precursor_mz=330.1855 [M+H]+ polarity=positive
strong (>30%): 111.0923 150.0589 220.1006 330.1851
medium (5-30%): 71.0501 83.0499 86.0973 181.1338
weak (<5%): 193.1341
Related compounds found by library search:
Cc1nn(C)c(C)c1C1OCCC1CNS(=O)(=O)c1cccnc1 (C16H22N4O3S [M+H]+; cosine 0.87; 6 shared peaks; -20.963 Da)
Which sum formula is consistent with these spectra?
C15H27N3O3S
Composition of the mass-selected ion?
C15H28N3O3S+
Give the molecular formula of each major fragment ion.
220.1006 C9H18NO3S+, 150.0589 C5H12NO2S+, 111.0923 C6H11N2+
SMILES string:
Cc1nn(C)c(C)c1C1OCCC1CNS(=O)(=O)CC(C)C
Instrument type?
Bruker timsTOF Pro 2
CE:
20 eV
CCS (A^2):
174.7
